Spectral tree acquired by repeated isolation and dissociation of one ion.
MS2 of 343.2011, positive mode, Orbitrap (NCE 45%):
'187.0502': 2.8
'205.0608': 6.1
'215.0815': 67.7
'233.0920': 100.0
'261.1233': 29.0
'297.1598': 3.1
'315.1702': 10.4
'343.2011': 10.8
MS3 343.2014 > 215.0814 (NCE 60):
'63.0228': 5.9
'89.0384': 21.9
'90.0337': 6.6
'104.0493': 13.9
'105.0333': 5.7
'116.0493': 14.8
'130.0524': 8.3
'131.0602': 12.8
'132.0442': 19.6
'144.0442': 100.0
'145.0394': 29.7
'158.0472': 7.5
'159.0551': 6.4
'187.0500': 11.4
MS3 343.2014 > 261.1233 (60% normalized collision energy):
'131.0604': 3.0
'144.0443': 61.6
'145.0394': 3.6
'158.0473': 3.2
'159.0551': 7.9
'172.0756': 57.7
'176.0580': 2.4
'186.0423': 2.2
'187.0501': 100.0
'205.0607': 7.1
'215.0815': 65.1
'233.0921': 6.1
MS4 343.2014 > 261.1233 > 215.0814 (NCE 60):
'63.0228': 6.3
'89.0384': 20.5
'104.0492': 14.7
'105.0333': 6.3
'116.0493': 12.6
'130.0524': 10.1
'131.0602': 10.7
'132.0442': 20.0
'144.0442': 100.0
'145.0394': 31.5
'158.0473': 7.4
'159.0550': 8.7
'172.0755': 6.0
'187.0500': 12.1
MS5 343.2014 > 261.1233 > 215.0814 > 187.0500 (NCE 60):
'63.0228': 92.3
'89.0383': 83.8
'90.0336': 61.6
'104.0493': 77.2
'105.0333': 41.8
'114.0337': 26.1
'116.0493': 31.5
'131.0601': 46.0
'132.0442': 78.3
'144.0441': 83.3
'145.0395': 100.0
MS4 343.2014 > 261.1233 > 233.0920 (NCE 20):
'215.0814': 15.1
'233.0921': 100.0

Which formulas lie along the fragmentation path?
C20H27N2O3+ -(C8H16O)-> C12H11N2O2+
C20H27N2O3+ -(C6H10)-> C14H17N2O3+ -(C2H6O)-> C12H11N2O2+ -(C2H4)-> C10H7N2O2+
C20H27N2O3+ -(C6H10)-> C14H17N2O3+ -(C2H4)-> C12H13N2O3+
{"adduct": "[M+H]+", "formula": "C20H26N2O3", "smiles": "CCOC(=O)c1cnc2ccc(OCC)cc2c1NC1CCCCC1"}
